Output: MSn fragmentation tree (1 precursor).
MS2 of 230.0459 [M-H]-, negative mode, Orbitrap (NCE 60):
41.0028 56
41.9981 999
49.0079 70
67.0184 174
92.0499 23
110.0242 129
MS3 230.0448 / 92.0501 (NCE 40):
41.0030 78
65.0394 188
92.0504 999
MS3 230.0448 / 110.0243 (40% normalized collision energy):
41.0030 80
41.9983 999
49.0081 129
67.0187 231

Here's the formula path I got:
C12H8NO4-, minus C6H2O4 gives C6H6N-
C12H8NO4-, minus C7H4O2 gives C5H4NO2-
1. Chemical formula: C12H9NO4
2. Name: 3-(furan-2-amido)benzoic acid
3. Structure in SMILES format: O=C(Nc1cccc(C(=O)O)c1)c1ccco1
